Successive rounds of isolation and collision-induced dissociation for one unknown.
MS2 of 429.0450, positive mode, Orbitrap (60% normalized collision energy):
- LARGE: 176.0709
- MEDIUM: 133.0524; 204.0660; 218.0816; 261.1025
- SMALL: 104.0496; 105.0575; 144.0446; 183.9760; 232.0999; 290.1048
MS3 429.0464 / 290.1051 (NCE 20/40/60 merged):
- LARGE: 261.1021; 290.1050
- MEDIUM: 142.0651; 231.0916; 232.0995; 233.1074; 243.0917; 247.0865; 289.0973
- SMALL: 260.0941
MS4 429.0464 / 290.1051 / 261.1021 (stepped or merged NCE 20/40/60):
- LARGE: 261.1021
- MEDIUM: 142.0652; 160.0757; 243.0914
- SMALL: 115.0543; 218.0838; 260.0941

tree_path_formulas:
C20H18BrN2O4+, minus C2H4BrO2 gives C18H14N2O2+, minus CHO gives C17H13N2O+
Question: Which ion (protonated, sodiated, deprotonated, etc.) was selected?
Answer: [M+H]+
Question: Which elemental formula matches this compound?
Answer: C20H17BrN2O4
Question: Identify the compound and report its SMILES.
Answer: COC(=O)c1cc(OCC(=O)Nc2ccc(Br)cc2)c2cc(C)ccc2n1
